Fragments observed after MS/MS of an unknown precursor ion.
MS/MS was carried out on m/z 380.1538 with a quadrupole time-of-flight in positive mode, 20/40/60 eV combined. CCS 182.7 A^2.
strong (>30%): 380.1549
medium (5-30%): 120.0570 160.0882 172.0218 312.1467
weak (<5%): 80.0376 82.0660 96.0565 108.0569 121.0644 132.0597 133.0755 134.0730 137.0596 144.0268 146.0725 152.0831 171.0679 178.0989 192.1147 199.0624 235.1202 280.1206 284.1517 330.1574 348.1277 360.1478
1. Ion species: [M+H]+
2. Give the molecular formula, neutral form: C17H19F2N5O3
3. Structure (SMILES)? n1ccc(C(=O)NCC2CC(OC)CN2c2ccncn2)cc1OC(F)F
